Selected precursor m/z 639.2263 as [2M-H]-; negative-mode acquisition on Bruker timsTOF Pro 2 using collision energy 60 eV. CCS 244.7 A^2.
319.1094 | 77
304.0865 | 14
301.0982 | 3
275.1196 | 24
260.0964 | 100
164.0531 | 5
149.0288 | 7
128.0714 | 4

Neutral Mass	320.1172
Formula	C16H17FN2O4
Fragments	319.1094 C16H16FN2O4-, 275.1196 C15H16FN2O2-, 128.0714 C6H10NO2-
Groups	carboxylic acid; amide; methoxy; benzene ring; indole; piperidine; aryl fluoride
Smiles	c1cc(F)c2[nH]c(C(=O)N3CCC(C(=O)O)CC3)cc2c1OC
